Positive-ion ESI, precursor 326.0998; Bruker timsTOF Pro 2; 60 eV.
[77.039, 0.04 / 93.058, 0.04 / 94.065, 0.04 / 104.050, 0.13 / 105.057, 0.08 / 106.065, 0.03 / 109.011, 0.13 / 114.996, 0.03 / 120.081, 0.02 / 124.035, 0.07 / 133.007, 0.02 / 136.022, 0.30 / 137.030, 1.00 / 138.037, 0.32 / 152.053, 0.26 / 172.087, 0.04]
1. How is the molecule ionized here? [M+H]+
2. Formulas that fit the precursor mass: C12H20ClNO7 (-0.9 ppm), C14H19N3O2S2 (+2.0 ppm), C11H17F6NOS (-3.0 ppm); 61 CHNOPSFCl formulas within 10 ppm
3. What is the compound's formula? C14H19N3O2S2
4. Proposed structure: CSc1ccc(N(C)S(=O)(=O)c2cnn(C(C)C)c2)cc1
